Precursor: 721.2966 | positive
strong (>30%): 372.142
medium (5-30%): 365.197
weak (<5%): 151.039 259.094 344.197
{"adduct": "[2M+Na]+", "formula": "C18H23NO6", "precursor_ion": "C36H46N2NaO12+", "fragments": "372.142 C18H23NNaO6+", "smiles": "O(c1ccc(C(=O)N2CCOCC2C(=O)O)cc1OC)C1CCCC1", "instrument": "Bruker timsTOF Pro 2", "collision_energy": "stepped 20/40/60 eV", "ccs": "272.0"}
